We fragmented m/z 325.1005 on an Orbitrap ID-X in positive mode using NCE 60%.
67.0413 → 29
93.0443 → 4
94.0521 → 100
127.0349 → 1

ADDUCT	[M+H]+
FORMULA	C18H16N2O2S
PRECURSOR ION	C18H17N2O2S+
FRAGMENTS	94.0521 C5H6N2+; 93.0443 C5H5N2+
GROUPS	sulfonamide, benzene ring, pyridine
SMILES	c1(NS(=O)(=O)c2ccc(-c3ccc(C)cc3)cc2)cccnc1
